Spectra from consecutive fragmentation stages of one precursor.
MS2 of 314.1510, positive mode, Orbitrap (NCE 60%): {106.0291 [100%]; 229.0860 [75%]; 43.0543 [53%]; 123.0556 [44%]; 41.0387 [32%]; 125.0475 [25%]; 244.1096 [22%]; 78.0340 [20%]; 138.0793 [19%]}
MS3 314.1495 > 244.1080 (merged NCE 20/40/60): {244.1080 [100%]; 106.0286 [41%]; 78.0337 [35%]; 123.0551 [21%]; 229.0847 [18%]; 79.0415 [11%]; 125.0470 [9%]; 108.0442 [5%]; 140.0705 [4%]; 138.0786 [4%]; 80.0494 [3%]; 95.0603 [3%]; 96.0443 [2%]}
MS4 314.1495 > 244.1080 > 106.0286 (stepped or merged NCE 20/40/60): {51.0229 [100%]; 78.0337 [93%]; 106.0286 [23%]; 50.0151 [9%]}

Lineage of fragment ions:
C17H20N3O3+ -(C4H6O)-> C13H14N3O2+ -(C7H10N2O)-> C6H4NO+
Which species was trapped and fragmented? [M+H]+. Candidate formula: C17H19N3O3. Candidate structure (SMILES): COc1cc(NC(=O)c2cccnc2)ccc1NC(=O)C(C)C.
